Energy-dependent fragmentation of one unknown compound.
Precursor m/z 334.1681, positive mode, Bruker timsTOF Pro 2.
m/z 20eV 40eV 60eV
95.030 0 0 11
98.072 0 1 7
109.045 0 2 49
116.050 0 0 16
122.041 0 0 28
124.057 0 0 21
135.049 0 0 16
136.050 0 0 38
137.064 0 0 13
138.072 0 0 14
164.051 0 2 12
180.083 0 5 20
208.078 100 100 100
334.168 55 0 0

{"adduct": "[M+H]+", "fragments": "208.078 C11H11FNO2+, 180.083 C10H11FNO+, 164.051 C9H7FNO+, 138.072 C8H9FN+, 137.064 C8H8FN+, 136.050 C6H6N3O+, 135.049 C8H6FN+, 124.057 C7H7FN+", "formula": "C16H20FN5O2", "smiles": "Cc1nnc(CNC(=O)c2ccc(N3CCOCC3)c(F)c2)n1C"}
